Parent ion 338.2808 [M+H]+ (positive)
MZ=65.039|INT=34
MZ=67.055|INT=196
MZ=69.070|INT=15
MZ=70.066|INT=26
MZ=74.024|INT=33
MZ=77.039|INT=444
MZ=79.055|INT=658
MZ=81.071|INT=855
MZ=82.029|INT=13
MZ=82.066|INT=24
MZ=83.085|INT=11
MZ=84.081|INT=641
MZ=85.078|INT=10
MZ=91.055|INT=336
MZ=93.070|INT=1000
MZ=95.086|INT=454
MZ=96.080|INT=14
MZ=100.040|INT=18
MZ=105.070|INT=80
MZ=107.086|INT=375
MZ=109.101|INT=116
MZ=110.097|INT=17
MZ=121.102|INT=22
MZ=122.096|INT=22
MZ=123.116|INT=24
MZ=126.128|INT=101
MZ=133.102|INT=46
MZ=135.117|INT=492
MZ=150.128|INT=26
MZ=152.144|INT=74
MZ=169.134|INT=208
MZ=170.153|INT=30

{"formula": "C19H35N3O2", "groups": "alcohol; tertiary amine; urea; pyrrolidine", "smiles": "CN(C)C1CCCC(NC(=O)N2CC(O)CC2C2CCCCC2)C1", "instrument": "Bruker timsTOF Pro 2", "collision_energy": "60 eV", "ccs": "185.9"}
